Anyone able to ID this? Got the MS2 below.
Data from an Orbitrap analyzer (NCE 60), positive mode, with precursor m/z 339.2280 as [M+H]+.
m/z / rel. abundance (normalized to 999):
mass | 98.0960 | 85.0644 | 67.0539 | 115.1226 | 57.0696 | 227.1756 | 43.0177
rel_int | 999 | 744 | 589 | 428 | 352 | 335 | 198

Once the [M+H]+ adduct is accounted for, M = 339.2280 - 1.0073 = 338.2207 Da.
With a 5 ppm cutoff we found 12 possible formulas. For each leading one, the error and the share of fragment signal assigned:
C18H30N2O4 +0.5 ppm, 100%
C16H32F2N2OS +1.1 ppm, 91%
C11H30N8O2S -1.5 ppm, 100%
C12H31N6O3P +3.5 ppm, 100%
Rather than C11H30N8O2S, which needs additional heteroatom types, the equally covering C18H30N2O4 is selected (+0.5 ppm, RDBE 5).
Reading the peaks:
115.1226 C6H15N2+, loss of C12H16O4
98.0960 C6H12N+, loss of C12H19NO4
85.0644 C5H9O+, loss of C13H22N2O3
67.0539 C5H7+, loss of C13H24N2O4
57.0696 C4H9+, loss of C14H22N2O4; butyl cation
So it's CC1(CNC(=O)C2CCCOC2)CCN(C(=O)C2CCCOC2)C1, which fits C18H30N2O4.
Some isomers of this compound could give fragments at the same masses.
